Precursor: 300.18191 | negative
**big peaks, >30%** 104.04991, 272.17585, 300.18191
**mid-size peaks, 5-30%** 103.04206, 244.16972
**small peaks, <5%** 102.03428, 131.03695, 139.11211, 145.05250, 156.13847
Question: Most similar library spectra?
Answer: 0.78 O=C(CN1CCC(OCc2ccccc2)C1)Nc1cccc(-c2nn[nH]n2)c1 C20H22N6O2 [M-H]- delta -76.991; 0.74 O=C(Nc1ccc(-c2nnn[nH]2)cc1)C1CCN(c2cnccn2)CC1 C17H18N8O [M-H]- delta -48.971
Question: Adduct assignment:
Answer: [M-H]-
Question: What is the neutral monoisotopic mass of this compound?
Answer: 301.1903
Question: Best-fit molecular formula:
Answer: C16H23N5O
Question: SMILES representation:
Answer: CC(CC(=O)Nc1ccccc1-c1nn[nH]n1)CC(C)(C)C
Question: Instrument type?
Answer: Orbitrap ID-X
Question: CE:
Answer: merged NCE 20/30/60
